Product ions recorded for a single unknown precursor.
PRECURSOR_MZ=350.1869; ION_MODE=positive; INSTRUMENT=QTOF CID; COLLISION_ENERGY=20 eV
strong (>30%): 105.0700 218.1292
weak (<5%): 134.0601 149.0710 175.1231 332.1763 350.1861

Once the [M+H]+ adduct is accounted for, M = 350.1869 - 1.0073 = 349.1796 Da.
41 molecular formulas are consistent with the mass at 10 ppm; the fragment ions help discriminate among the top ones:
C12H25FN7O2P +1.4 ppm, 100%
C18H24FN3O3 -1.6 ppm, 99%
C21H23N3O2 +1.7 ppm, 100%
C11H21F2N9O2 +2.9 ppm, 100%
C14H20FN9O +6.1 ppm, 99%
Result: C21H23N3O2 (+1.7 ppm, RDBE 12). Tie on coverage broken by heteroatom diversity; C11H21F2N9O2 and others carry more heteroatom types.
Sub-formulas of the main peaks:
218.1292 C12H16N3O+, loss of C9H8O
105.0700 C8H9+, loss of C13H15N3O2
Formula C21H23N3O2 - structure Cc1ccccc1CC(=O)Nc1c(C)cccc1-c1nc(C(C)C)no1.
